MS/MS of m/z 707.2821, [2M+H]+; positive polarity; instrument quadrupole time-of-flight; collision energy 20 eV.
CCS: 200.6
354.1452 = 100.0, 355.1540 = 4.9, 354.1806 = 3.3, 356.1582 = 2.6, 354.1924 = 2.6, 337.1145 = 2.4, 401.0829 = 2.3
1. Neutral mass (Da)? 353.1376
2. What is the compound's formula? C19H19N3O4
3. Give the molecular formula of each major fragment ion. 354.1452 C19H20N3O4+
